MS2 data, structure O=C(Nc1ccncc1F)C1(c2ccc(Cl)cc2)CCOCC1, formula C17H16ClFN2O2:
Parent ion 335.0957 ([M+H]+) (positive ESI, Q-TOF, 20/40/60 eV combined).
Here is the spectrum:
103.0543 (5)
113.0511 (65)
114.0435 (7)
115.0543 (5)
116.0618 (3)
125.0154 (35)
129.0701 (9)
130.0779 (13)
137.0154 (23)
139.0311 (14)
142.0780 (5)
151.0313 (10)
165.0469 (19)
177.0469 (5)
195.0574 (24)
335.0963 (100)
